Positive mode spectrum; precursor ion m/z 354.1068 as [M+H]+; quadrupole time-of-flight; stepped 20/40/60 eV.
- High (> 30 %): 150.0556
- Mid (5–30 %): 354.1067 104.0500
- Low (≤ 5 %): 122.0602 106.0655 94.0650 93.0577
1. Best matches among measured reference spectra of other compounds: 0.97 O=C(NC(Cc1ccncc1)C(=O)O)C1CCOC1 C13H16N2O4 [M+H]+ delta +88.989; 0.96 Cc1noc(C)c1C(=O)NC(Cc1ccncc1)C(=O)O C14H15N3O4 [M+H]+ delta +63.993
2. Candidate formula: C16H14F3N3O3
3. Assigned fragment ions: 106.0655 C7H8N+, 104.0500 C7H6N+
4. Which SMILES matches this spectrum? Cc1nc(C(F)(F)F)ccc1C(=O)NC(Cc1ccncc1)C(=O)O
